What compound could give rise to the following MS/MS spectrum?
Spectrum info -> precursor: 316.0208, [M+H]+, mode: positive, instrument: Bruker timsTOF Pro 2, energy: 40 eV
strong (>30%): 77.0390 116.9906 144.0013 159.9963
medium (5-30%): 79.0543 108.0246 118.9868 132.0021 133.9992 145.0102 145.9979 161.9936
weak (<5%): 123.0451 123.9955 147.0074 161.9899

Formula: C13H11ClFNO3S
Smiles: COc1ccccc1S(=O)(=O)Nc1ccc(F)c(Cl)c1
